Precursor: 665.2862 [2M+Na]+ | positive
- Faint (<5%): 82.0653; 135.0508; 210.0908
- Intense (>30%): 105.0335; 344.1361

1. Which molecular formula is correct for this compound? C19H19N3O2
2. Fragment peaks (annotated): 210.0908 C14H12NO+; 105.0335 C7H5O+
3. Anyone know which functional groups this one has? amide, benzene ring
4. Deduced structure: CCCc1nc(C(NC(=O)c2ccccc2)c2ccccc2)no1
5. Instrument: Bruker timsTOF Pro 2
6. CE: 60 eV
7. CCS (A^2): 268.5
